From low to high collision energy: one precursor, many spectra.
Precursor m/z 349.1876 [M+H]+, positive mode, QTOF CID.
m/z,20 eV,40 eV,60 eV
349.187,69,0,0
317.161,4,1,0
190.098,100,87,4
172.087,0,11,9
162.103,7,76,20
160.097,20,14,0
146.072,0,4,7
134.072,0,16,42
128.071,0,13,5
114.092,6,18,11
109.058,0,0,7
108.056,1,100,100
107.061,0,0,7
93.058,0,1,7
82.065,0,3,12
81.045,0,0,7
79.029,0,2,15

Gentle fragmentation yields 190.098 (C10H12N3O+) as the main ion, while stronger fragmentation makes 108.056 (C5H6N3+) the main ion.
- What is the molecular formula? C17H24N4O4
- Structure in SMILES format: COCC1(C(=O)O)CCCN1C(=O)C1CCN(c2cnccn2)CC1
